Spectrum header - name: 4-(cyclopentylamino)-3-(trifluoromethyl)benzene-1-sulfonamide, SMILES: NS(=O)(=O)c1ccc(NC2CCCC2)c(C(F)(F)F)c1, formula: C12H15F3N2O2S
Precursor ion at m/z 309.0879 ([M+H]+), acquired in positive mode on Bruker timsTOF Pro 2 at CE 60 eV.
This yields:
140.031:100 160.038:89[C7H5F3N+] 141.038:70 128.031:51 156.026:47 120.025:41 113.020:30 114.028:23
CCS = 166.7
